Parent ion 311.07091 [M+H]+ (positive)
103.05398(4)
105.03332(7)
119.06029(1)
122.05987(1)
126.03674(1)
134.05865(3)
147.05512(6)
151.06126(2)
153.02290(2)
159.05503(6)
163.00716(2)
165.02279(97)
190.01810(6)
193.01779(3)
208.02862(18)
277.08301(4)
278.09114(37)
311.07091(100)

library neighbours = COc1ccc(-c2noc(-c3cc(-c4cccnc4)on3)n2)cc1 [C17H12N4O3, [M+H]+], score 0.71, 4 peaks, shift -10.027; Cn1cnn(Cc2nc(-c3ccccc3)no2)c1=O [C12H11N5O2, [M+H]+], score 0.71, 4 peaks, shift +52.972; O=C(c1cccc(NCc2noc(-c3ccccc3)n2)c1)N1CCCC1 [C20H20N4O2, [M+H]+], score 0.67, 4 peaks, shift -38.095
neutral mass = 310.0637
candidate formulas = C14H10N6OS (-0.1 ppm), C10H15FN2O6S (+0.5 ppm), C12H12FN4O3P (+1.7 ppm), C11H11FN6O2S (-3.8 ppm), C7H13F3N2O8 (+4.0 ppm); 38 CHNOPSFCl formulas within 5 ppm
formula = C14H10N6OS
smiles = c1ccc(-c2nnc(CSc3ncnc4nc[nH]c34)o2)cc1
name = 6-{[(5-phenyl-1,3,4-oxadiazol-2-yl)methyl]sulfanyl}-9H-purine
instrument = Orbitrap ID-X
collision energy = NCE 20%
